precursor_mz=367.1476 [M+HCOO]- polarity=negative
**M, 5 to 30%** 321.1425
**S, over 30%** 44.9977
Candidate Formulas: C8H22F3N6O2P (0.0 ppm), C17H20F2N2O2 (+0.4 ppm), C14H21F3N2O3 (-3.2 ppm), C13H27N2O3PS (+4.3 ppm), C12H20F6N2O (+4.4 ppm); 21 CHNOPSFCl formulas within 5 ppm
Formula: C17H20F2N2O2
Fragments: 321.1425 C17H19F2N2O2-
Groups: amide; benzene ring
Smiles: NC(=O)c1cccc2c1CCCN2C(=O)C1CCC(F)(F)CC1
Instrument: Orbitrap ID-X
Collision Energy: NCE 15
